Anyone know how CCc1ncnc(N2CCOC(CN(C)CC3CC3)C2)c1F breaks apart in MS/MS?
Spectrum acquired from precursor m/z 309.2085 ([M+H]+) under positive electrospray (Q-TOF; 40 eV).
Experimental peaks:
(70.0655, 4) C4H8N+
(98.0968, 11) C6H12N+
(124.1127, 3) C8H14N+
(125.0517, 3) C6H6FN2+
(141.0837, 4)
(153.0713, 7)
(154.0791, 11) C7H9FN3+
(166.0773, 3) C8H9FN3+
(168.0940, 100) C8H11FN3+
(180.0932, 17) C9H11FN3+
(182.1089, 12) C9H13FN3+
(198.1036, 3) C9H13FN3O+
(212.1199, 13) C10H15FN3O+
(224.1198, 48) C11H15FN3O+
(255.1625, 19) C12H20FN4O+
(309.2094, 5) C16H26FN4O+
Collision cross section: 170.1
